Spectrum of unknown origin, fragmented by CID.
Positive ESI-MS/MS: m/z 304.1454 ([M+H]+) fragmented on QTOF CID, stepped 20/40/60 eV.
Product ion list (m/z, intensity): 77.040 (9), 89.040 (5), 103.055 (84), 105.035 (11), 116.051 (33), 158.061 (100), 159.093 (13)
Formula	C19H17N3O
Smiles	CN(Cc1ccc(C#N)cc1)Cc1ncc(-c2ccccc2)o1
